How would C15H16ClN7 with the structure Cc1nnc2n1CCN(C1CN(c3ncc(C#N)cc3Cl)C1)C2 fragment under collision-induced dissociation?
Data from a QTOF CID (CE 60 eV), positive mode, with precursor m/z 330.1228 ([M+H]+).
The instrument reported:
81.0449/152 (C4H5N2+)
82.0651/32 (C5H8N+)
84.0560/86 (C3H6N3+)
96.0562/235 (C4H6N3+)
101.0137/86 (C6HN2+)
103.0296/23 (C6H3N2+)
109.9795/174 (C5HClN+)
110.0718/237 (C5H8N3+)
122.0721/561 (C6H8N3+)
129.0457/25
136.9907/1000 (C6H2ClN2+)
137.0828/90 (C6H9N4+)
155.0014/47
156.0560/71 (C9H6N3+)
164.0024/49 (C7H3ClN3+)
165.1138/97 (C8H13N4+)
166.0170/72 (C7H5ClN3+)
177.0095/23 (C8H4ClN3+)
178.0173/32 (C8H5ClN3+)
192.0326/51 (C9H7ClN3+)
